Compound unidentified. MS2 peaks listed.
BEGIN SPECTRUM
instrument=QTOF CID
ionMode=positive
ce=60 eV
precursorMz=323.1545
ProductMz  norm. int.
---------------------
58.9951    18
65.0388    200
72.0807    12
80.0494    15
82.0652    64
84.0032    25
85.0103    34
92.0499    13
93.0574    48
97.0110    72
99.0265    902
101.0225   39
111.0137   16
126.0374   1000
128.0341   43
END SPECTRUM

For [M+H]+ the neutral molecule weighs 323.1545 - 1.0073 = 322.1472.
Of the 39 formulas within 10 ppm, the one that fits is C15H22N4O2S (+2.7 ppm, RDBE 7).
Identify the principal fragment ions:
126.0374 C6H8NS+, loss of C9H15N3O2
97.0110 C5H5S+, loss of C10H18N4O2
93.0574 C6H7N+, loss of C9H16N3O2S
82.0652 C5H8N+, loss of C10H15N3O2S
65.0388 C5H5+, loss of C10H18N4O2S
Fragment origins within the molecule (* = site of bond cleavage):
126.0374 *Cc1ncc(CC)s1
Pretty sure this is CCc1cnc(CNC(=O)NCC2CC(=O)N(C3CC3)C2)s1 - formula checks out as C15H22N4O2S.
